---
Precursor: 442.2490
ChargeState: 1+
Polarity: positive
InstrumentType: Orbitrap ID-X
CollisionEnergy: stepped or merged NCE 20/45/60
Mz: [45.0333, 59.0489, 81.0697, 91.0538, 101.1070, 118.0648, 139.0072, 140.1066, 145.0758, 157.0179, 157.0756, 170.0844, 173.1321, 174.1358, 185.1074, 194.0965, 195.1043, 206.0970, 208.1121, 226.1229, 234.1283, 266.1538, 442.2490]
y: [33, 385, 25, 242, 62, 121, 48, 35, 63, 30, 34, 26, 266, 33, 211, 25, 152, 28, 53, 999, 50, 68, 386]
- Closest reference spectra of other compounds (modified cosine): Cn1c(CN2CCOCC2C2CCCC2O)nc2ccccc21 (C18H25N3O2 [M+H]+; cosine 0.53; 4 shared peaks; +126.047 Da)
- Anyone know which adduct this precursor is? [M+H-H2O]+
- Formula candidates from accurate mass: C28H33N3O3 (+0.2 ppm), C19H42ClN3O5S (-2.4 ppm), C18H39FN3O7P (+2.9 ppm), C20H37F4N3O2S (-4.3 ppm); 57 CHNOPSFCl formulas within 5 ppm
- Proposed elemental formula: C28H33N3O3
- Precursor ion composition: C28H32N3O2+
- Top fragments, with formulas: 226.1229 C15H16NO+; 91.0538 C7H7+; 59.0489 C3H7O+
- Connectivity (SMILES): COCc1ccc(-c2ccc(N(CC(N)C(C)OC)C(=O)C3CC3c3ccccn3)cc2)cc1
